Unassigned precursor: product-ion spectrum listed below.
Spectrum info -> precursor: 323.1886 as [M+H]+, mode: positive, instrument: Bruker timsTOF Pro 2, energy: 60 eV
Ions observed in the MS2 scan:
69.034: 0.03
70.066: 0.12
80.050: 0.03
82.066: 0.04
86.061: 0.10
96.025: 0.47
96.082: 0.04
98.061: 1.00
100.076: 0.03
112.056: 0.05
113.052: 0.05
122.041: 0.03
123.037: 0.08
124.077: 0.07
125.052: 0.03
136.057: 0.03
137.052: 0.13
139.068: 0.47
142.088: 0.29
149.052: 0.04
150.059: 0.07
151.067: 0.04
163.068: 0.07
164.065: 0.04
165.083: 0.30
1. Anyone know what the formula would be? C16H23FN4O2
2. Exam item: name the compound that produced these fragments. 1-{3-[4-(5-fluoropyridin-2-yl)piperazin-1-yl]-2-hydroxypropyl}pyrrolidin-2-one
3. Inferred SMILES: O=C1CCCN1CC(O)CN1CCN(c2ccc(F)cn2)CC1
